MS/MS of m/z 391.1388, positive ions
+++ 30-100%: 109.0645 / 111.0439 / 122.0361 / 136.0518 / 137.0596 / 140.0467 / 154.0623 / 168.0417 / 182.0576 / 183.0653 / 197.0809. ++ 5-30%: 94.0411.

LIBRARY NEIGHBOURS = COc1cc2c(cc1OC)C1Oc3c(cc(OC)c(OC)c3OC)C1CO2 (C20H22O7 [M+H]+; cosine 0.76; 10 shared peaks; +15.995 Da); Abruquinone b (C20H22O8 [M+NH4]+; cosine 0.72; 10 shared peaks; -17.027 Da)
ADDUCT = [M+H]+
FORMULA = C20H22O8
NAME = challenge-224
SMILES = COc1cc2c(c(OC)c1OC)OCC1c3cc(O)c(OC)c(OC)c3OC21
INSTRUMENT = Orbitrap ID-X
COLLISION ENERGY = NCE 60%
